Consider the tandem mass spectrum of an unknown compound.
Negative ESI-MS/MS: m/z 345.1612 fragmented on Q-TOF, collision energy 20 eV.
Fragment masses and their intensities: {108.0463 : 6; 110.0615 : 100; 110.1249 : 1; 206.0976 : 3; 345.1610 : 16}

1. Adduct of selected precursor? [M-H]-
2. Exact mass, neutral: 346.1681
3. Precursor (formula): C22H21N2O2-
4. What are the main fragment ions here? 110.0615 C6H8NO-; 108.0463 C6H6NO-
5. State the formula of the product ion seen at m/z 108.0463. C6H6NO-
6. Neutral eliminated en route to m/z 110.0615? C16H13NO
7. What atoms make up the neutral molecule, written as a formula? C22H22N2O2
8. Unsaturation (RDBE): 13
9. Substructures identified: amide; nitrile; benzene ring
10. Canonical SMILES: N#CC1(C(=O)NC2CCc3ccc(-c4ccccc4)cc32)CCOCC1
